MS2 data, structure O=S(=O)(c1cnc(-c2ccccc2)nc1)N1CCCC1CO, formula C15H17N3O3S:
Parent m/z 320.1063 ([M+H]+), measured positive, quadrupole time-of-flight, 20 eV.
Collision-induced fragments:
Peak: 100.076, Intensity: 45; Peak: 104.050, Intensity: 5; Peak: 117.996, Intensity: 3; Peak: 157.077, Intensity: 4; Peak: 173.072, Intensity: 3; Peak: 221.039, Intensity: 31; Peak: 239.049, Intensity: 44; Peak: 302.096, Intensity: 2; Peak: 320.106, Intensity: 100
Collision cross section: 173.7
